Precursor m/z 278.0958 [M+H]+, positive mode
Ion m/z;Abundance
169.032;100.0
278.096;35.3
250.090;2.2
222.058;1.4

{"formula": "C13H15N3O2S", "smiles": "c1ccc(S(C)(=O)=O)c(Cn2cc(C3CC3)nn2)c1", "instrument": "Orbitrap ID-X", "collision_energy": "NCE 20%"}
